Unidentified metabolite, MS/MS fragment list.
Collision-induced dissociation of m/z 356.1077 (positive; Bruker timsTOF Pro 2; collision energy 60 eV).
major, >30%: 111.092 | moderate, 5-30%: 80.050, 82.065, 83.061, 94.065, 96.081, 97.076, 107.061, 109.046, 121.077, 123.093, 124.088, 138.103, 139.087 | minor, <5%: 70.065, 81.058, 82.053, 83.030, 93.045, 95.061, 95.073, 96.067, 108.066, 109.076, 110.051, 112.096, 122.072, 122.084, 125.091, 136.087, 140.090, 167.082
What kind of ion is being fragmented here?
[M+H]+
Parent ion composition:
C15H19FN3O4S+
Major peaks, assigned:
138.103 C7H12N3+, 111.092 C6H11N2+, 109.046 C7H6F+, 107.061 C6H7N2+, 97.076 C5H9N2+
Note: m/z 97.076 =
C5H9N2+
Q: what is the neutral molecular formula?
C15H18FN3O4S
Annotation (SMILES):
c1(C)c(C(NS(=O)(=O)c2cc(C)cc(F)c2)C(=O)O)c(C)nn1C
